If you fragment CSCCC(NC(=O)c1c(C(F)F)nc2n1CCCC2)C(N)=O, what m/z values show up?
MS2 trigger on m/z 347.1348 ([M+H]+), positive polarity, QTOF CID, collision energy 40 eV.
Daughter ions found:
    186.1032 [0.06]
    187.0967 [0.03]
    194.0727 [0.06] (C9H9FN3O+)
    199.0684 [0.08] (C9H9F2N2O+)
    214.0980 [0.05]
    234.1037 [0.06] (C12H13FN3O+)
    254.1105 [1.00] (C12H14F2N3O+)
    302.1139 [0.06] (C13H18F2N3OS+)
CCS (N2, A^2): 178.0
